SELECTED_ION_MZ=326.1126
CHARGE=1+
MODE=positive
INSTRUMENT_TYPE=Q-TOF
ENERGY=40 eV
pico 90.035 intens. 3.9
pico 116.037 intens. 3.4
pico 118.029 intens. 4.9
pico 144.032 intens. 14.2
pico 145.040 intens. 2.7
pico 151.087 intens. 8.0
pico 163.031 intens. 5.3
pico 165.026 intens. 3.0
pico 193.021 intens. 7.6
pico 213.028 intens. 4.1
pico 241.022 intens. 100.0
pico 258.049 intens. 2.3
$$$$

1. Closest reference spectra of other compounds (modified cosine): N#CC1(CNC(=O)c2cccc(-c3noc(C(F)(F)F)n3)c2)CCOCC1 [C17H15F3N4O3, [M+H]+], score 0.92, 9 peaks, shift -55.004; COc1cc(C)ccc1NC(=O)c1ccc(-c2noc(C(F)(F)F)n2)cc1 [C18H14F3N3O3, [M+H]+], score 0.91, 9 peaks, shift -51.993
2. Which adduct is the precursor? [M+H]+
3. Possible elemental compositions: C8H14F3N9S (+2.5 ppm), C15H14F3N3O2 (+4.7 ppm), C14H22ClF2NOS (-7.8 ppm); 57 CHNOPSFCl formulas within 10 ppm
4. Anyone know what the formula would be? C15H14F3N3O2
5. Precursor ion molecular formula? C15H15F3N3O2+
6. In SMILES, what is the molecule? CC1(CNC(=O)c2cccc(-c3noc(C(F)(F)F)n3)c2)CC1
